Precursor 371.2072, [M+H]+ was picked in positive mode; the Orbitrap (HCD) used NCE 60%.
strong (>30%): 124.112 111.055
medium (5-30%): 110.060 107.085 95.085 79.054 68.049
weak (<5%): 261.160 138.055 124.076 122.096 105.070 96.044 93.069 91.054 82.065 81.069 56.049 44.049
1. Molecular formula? C20H26N4O3
2. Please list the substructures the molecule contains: amide; pyrrolidine; pyrimidine
3. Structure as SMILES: Cc1cnc(OCC23CCCC2CN(C(=O)Cc2c(C)noc2C)C3)nc1
